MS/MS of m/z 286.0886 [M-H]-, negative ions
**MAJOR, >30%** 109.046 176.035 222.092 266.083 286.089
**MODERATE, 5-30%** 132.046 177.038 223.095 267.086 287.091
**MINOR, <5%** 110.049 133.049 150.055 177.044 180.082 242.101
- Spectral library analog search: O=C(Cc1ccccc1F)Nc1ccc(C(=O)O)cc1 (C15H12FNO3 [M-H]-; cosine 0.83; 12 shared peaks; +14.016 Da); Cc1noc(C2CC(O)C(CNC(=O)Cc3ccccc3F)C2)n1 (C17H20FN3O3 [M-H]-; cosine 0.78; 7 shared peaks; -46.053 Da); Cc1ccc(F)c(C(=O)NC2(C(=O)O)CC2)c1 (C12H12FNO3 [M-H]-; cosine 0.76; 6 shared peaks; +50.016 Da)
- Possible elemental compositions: C16H14FNO3 (+0.4 ppm), C13H19Cl2N3 (+1.0 ppm), C9H19F2N3OS2 (+7.4 ppm), C16H17NO2S (-7.4 ppm), C10H19ClFNO5 (+8.0 ppm); 35 CHNOPSFCl formulas within 10 ppm
- Which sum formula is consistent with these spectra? C16H14FNO3
- What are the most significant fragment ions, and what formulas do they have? 266.083 C16H12NO3-, 222.092 C15H12NO-, 176.035 C9H6NO3-, 132.046 C8H6NO-, 109.046 C7H6F-
- Deduced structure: O=C(O)c1ccc(NC(=O)Cc2ccccc2F)c(C)c1
- Which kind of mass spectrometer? Bruker timsTOF Pro 2
- Collision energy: 20 eV
- Collision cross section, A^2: 167.3
